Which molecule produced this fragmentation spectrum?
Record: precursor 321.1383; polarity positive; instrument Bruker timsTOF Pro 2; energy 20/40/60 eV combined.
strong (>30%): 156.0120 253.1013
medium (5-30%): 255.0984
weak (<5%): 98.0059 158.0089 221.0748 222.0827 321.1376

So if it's [M+H]+, the molecule itself is 321.1383 - 1.0073 = 320.1310 Da.
Within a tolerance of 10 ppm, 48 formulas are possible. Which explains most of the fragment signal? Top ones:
C15H20N4O2S +1.0 ppm, 98%
C12H21FN4O3S -2.5 ppm, 99%
C10H21ClN8S +3.7 ppm, 100%
C13H25N2O3PS -4.1 ppm, 98%
Fragment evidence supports C15H20N4O2S and C10H21ClN8S equally; accepted formula C15H20N4O2S at +1.0 ppm with RDBE 8.
Annotated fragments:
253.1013 C12H17N2O2S+, loss of C3H4N2
222.0827 C11H14N2OS+, loss of C4H7N2O
156.0120 C6H6NO2S+, loss of C9H15N3
Product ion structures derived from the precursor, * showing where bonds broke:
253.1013 *CC1CCCCN1C(=O)c1csc(COC)n1
222.0827 *Cc1nc(C(=O)N2CCCCC2C*)cs1
156.0120 *C(=O)c1csc(COC)n1
Which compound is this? 1-[2-(methoxymethyl)-1,3-thiazole-4-carbonyl]-2-[(1H-pyrazol-1-yl)methyl]piperidine, C15H20N4O2S, SMILES COCc1nc(C(=O)N2CCCCC2Cn2cccn2)cs1.
